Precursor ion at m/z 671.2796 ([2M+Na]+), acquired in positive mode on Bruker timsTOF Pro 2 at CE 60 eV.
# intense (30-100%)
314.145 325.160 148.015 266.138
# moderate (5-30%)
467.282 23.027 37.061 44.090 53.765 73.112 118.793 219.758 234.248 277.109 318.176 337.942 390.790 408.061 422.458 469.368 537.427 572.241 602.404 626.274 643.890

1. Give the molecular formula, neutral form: C19H20N2O3
2. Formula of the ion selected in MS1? C38H40N4NaO6+
3. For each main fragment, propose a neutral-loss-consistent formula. 148.015 C9H3NNa+
4. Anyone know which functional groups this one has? ester; amide; methoxy; benzene ring; pyridine
5. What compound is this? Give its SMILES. COC(=O)c1ccc(C(=O)N2CC(C(C)C)c3ccccc32)cn1
